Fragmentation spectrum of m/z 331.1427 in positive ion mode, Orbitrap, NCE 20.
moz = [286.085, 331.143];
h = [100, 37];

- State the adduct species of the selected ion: [M+H]+
- Possible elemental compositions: C16H18F4N2O (-0.3 ppm), C16H19ClN6 (-1.7 ppm), C12H26O8S (+1.8 ppm), C14H23N2O5P (+2.9 ppm), C12H20FN6O2P (-4.6 ppm); 29 CHNOPSFCl formulas within 5 ppm
- State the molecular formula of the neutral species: C16H19ClN6
- Main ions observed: 286.085 C14H13ClN5+
- Proposed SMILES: CN(C)CCCNc1ncnc2c1cnn2-c1ccc(Cl)cc1
